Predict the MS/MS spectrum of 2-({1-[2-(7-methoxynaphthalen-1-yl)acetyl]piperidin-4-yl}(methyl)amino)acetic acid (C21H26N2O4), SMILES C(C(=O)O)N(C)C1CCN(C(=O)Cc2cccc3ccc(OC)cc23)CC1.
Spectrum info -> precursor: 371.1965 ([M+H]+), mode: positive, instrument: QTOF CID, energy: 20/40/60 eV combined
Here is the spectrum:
84.0808:58|90.0552:2|102.0552:3|128.0630:12|141.0702:3|156.0578:7|171.0811:100|173.1290:9|183.0808:6|197.0836:2|211.0759:2|212.1073:26|240.1023:30|270.1504:3|282.1493:21|371.1973:93
